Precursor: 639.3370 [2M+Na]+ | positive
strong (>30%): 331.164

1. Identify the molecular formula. C16H24N2O4
2. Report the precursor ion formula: C32H48N4NaO8+
3. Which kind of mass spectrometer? Bruker timsTOF Pro 2
4. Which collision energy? 20 eV
5. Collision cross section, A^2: 235.3
